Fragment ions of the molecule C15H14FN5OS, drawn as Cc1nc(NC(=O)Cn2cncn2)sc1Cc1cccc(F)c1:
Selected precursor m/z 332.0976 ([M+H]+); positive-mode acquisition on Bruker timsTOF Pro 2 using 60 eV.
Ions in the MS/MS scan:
83.0295|8,
109.0452|100 (C7H6F+),
110.0353|8 (C4H4N3O+),
112.0219|8 (C5H6NS+),
127.0544|7,
133.0453|17,
134.0523|9,
146.0528|13,
147.0604|10,
208.0594|12 (C11H11FNS+),
223.0697|9 (C11H12FN2S+),
235.0699|13 (C12H12FN2S+)
